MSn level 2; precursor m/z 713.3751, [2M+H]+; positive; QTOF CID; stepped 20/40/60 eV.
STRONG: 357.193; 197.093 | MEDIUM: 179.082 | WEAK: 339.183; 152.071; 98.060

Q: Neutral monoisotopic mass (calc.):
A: 356.1848
Q: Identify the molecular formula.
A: C19H24N4O3
Q: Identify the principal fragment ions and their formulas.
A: 357.193 C19H25N4O3+, 339.183 C19H23N4O2+, 179.082 C9H11N2O2+, 98.060 C5H8NO+
Q: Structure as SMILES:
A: CC(C)c1ccc(-c2noc(CCC(=O)NC3CCC(=O)NC3)n2)cc1
Q: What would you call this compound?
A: N-(6-oxopiperidin-3-yl)-3-{3-[4-(propan-2-yl)phenyl]-1,2,4-oxadiazol-5-yl}propanamide
